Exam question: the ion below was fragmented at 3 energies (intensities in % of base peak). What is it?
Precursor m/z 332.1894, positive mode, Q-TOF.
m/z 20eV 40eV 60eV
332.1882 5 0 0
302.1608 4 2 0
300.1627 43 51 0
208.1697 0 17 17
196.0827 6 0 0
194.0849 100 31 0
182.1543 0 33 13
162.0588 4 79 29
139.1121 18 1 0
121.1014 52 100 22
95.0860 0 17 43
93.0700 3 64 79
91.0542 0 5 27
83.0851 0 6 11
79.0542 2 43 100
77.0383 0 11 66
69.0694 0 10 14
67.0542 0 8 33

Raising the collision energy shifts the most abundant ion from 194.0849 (C7H16NO3S+) to 79.0542 (C6H7+).
Question: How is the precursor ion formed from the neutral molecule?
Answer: [M+H]+
Question: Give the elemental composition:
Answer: C16H29NO4S
Question: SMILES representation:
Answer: COCCN(C(=O)CCC1CCCCC1)C1CCS(=O)(=O)C1
